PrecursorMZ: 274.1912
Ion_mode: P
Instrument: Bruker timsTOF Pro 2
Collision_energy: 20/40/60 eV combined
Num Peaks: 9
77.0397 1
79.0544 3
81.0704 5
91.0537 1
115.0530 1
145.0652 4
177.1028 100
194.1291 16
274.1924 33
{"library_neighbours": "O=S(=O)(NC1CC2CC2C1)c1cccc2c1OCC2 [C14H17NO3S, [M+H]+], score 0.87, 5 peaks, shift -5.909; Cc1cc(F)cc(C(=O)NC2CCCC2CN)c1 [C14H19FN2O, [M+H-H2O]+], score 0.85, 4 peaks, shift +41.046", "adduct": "[M+H-CH3OH]+", "formula": "C17H27N3O2", "smiles": "COC1CCC(NC(=O)c2cc(C3CCCCC3)n[nH]2)CC1"}
